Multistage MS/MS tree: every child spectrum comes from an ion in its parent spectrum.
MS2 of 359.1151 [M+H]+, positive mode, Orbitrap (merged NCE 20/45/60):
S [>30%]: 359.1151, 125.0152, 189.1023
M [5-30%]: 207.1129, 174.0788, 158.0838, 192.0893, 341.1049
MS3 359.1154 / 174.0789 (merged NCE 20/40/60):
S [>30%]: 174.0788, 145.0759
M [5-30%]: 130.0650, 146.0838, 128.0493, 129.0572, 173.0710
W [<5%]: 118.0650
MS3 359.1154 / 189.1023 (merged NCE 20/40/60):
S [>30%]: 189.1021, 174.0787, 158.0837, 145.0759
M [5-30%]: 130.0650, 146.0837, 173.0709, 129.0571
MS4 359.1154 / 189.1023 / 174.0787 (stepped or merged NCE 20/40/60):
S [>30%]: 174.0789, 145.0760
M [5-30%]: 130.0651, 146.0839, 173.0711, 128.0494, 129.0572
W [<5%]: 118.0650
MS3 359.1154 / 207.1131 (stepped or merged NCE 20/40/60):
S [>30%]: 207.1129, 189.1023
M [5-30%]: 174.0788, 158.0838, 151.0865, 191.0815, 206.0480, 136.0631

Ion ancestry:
C19H20ClN2O3+, minus C9H10ClO2 gives C10H10N2O+
C19H20ClN2O3+, minus C8H7ClO2 gives C11H13N2O+, minus CH3 gives C10H10N2O+
C19H20ClN2O3+, minus C8H5ClO gives C11H15N2O2+
FORMULA: C19H19ClN2O3
SMILES: COc1ccc(NC(=O)Cc2ccc(Cl)cc2)cc1N1CCCC1=O
